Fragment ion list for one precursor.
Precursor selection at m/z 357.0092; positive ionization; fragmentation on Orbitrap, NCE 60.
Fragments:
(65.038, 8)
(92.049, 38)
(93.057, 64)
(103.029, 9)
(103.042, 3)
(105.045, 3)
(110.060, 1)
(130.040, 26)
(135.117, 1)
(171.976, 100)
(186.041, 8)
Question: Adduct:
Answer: [M+H]+
Question: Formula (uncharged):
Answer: C14H9BrN6O
Question: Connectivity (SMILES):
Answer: N#Cc1ccc(NC(=O)Nc2ccccc2Br)c2n[nH]nc12
